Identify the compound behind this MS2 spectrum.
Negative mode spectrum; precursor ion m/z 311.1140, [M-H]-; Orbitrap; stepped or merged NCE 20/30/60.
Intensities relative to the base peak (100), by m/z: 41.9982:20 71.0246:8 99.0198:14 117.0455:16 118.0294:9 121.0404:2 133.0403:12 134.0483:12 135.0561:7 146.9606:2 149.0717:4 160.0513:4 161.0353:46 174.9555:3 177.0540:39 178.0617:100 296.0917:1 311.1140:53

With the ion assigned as [M-H]-, the free molecule has mass 311.1140 + 1.0073 = 312.1213.
Candidates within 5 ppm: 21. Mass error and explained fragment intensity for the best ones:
C10H17N8O2P +0.2 ppm, 98%
C11H17ClN8O -0.3 ppm, 32%
C11H16F4N4O2 +1.1 ppm, 36%
C9H13FN10O2 +1.9 ppm, 98%
C16H16N4O3 -3.1 ppm, 98%
Coverage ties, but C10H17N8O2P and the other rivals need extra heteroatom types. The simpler C16H16N4O3 is right (-3.1 ppm; RDBE 11).
Fragment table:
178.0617 C8H8N3O2-, loss of C8H7NO
177.0540 C8H7N3O2-, loss of C8H8NO
161.0353 C8H5N2O2-, loss of C8H10N2O
134.0483 C7H6N2O-, loss of C9H9N2O2
133.0403 C7H5N2O-, loss of C9H10N2O2
118.0294 C7H4NO-, loss of C9H11N3O2
117.0455 C7H5N2-, loss of C9H10N2O3
99.0198 C3H3N2O2-, loss of C13H12N2O
41.9982 CNO-, loss of C15H15N3O2; cyanate
Annotated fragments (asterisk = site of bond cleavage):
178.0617 *NC(=O)CNC(=O)c1ccncc1
177.0540 *NC(=O)CNC(=O)c1ccncc1
161.0353 *C(=O)CNC(=O)c1ccncc1
134.0483 *CNC(=O)c1ccncc1
ID: COc1ccc(C=NNC(=O)CNC(=O)c2ccncc2)cc1  FORMULA: C16H16N4O3
